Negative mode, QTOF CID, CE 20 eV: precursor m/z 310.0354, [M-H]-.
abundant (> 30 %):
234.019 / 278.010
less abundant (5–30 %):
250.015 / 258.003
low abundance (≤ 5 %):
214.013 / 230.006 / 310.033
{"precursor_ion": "C14H10F2NO3S-", "fragments": "278.010 C13H6F2NO2S-; 250.015 C12H6F2NOS-; 234.019 C12H6F2NS-", "formula": "C14H11F2NO3S", "rdbe": "9", "groups": "ester; amide; methoxy; benzene ring; thiophene; aryl fluoride", "smiles": "COC(=O)C(NC(=O)c1ccsc1)c1cc(F)ccc1F"}
